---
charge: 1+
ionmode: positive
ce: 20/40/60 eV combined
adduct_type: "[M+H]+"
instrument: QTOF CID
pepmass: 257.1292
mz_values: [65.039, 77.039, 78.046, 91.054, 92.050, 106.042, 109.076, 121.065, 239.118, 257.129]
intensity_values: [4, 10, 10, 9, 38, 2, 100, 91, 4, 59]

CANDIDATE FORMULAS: C15H16N2O2 (+2.9 ppm), C9H18F2N2O4 (-6.0 ppm), C10H17ClN6 (+6.3 ppm); 18 CHNOPSFCl formulas within 10 ppm
FORMULA: C15H16N2O2
FRAGMENTS: 121.065 C8H9O+, 109.076 C6H9N2+, 92.050 C6H6N+, 78.046 C6H6+, 77.039 C6H5+
SMILES: COc1ccc(CC(=O)Nc2cc(C)ccn2)cc1
